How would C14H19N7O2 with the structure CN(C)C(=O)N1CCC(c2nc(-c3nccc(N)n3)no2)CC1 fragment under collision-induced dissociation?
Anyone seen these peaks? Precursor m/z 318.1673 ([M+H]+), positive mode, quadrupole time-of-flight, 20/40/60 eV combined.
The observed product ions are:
strong (>30%): 273.1103 [C12H13N6O2+] 318.1680 [C14H20N7O2+]
medium (5-30%): 72.0452 [C3H6NO+] 94.0406 [C4H4N3+] 121.0515 [C5H5N4+] 136.0622 [C5H6N5+] 137.0476
weak (<5%): 67.0549 [C5H7+] 110.0606 [C6H8NO+] 162.0415 [C6H4N5O+] 203.0810 245.1152 [C11H13N6O+]
CCS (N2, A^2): 170.5
